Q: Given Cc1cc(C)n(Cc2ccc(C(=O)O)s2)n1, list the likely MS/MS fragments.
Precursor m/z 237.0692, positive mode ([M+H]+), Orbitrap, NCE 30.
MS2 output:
97.0105 5 C5H5S+
113.0055 6 C5H5OS+
141.0004 100 C6H5O2S+
